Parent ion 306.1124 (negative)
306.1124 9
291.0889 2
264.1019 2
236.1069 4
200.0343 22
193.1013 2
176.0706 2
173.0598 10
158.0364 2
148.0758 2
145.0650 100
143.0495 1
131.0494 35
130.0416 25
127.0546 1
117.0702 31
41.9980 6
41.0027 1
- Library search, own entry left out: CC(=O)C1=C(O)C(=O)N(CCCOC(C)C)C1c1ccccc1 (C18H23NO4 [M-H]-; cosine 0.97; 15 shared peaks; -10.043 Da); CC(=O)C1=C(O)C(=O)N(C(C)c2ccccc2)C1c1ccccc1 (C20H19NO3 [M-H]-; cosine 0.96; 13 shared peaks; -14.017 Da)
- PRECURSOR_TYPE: [M-H]-
- What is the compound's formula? C19H17NO3
- SMILES: C1(c2ccccc2)C(C(C)=O)=C(O)C(=O)N1Cc1ccccc1
- Which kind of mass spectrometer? Orbitrap ID-X
- Energy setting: NCE 45%
